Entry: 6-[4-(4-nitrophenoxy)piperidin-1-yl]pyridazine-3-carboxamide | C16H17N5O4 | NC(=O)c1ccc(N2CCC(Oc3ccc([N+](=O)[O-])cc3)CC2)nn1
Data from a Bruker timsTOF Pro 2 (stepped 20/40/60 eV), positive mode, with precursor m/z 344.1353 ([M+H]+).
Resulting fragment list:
84.081 (5%)
120.056 (6%)
151.062 (39%)
162.103 (5%)
163.062 (10%)
165.078 (8%)
177.078 (23%)
191.093 (10%)
205.109 (26%)
299.104 (6%)
327.109 (24%)
344.136 (100%)
CCS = 189.2
